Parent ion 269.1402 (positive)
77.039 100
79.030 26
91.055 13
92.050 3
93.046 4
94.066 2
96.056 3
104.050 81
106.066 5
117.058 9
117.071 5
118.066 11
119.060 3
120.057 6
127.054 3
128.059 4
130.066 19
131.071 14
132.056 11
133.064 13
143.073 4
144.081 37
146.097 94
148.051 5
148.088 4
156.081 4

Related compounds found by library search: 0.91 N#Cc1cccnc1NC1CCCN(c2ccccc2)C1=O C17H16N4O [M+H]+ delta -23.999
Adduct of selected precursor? [M+H]+
Possible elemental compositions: C15H16N4O (+1.9 ppm), C12H22F2O2S (+7.7 ppm), C10H22FN2O3P (-8.5 ppm), C11H22ClFN2O2 (-9.2 ppm); 17 CHNOPSFCl formulas within 10 ppm
Formula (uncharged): C15H16N4O
For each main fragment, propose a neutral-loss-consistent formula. 146.097 C10H12N+, 144.081 C10H10N+, 133.064 C9H9O+, 130.066 C9H8N+, 104.050 C7H6N+, 91.055 C7H7+, 79.030 C4H3N2+, 77.039 C6H5+
Any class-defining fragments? 77.039 = phenyl
Which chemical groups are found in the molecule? lactam; benzene ring
Give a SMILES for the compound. O=C1C(Nc2cnccn2)CCCN1c1ccccc1
Instrument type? Bruker timsTOF Pro 2
CE: 60 eV
CCS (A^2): 163.4
